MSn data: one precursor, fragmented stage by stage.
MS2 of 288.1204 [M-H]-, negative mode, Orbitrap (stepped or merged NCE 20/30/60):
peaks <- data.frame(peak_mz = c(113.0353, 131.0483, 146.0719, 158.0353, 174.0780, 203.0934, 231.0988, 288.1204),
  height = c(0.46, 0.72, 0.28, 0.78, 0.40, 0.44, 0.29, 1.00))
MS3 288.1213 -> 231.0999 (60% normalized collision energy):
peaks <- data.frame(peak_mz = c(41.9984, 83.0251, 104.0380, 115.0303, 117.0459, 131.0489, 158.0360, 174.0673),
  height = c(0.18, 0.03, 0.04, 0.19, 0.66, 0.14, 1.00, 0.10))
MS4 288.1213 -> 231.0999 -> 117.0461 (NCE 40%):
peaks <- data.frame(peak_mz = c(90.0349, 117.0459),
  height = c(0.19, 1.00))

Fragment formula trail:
C12H14N7O2- -(C2H3NO)-> C10H11N6O- -(C3H6N4O)-> C7H5N2-
1. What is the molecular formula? C12H15N7O2
2. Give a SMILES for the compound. c1c(NC(=O)CNC(=O)CN)cccc1-c1nnnn1C
